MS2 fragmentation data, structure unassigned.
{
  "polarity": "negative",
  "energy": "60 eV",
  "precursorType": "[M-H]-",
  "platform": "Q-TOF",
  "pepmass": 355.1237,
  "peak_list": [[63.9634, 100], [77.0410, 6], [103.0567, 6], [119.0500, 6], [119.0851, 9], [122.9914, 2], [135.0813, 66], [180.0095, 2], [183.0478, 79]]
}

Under [M-H]-, neutral M equals 355.1237 + 1.0073 = 356.1310 Da.
82 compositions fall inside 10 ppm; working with C18H20N4O2S (+0.8 ppm; RDBE 11).
Interpreting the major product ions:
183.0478 C9H11O2S-, loss of C9H8N4
119.0851 C9H11-, loss of C9H8N4O2S
103.0567 C8H7-, loss of C10H12N4O2S
77.0410 C6H5-, loss of C12H14N4O2S
63.9634 O2S-, loss of C18H19N4
Annotation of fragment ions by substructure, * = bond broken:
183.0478 *S(=O)(=O)c1ccccc1C(C)C
119.0851 *c1ccccc1C(C)C
77.0410 *c1ccccc1
Which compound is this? N-(1-benzyl-1H-1,2,3-triazol-4-yl)-2-(propan-2-yl)benzene-1-sulfonamide, C18H20N4O2S, SMILES CC(C)c1ccccc1S(=O)(=O)Nc1cn(Cc2ccccc2)nn1.
